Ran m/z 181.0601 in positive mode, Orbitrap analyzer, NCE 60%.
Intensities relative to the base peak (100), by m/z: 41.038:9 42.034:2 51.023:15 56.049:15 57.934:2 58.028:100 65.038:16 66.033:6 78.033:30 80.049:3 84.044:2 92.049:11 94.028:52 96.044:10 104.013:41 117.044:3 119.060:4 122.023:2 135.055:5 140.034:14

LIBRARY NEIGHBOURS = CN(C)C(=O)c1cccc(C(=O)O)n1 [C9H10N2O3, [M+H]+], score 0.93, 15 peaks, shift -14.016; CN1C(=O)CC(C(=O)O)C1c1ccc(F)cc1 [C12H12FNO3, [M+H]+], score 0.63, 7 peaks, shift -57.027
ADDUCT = [M+H]+
FORMULA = C8H8N2O3
FRAGMENTS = 135.055 C7H7N2O+; 119.060 C7H7N2+; 104.013 C6H2NO+; 96.044 C5H6NO+; 94.028 C5H4NO+; 92.049 C6H6N+; 78.033 C5H4N+; 58.028 C2H4NO+
SMILES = CNC(=O)c1cccc(C(=O)O)n1
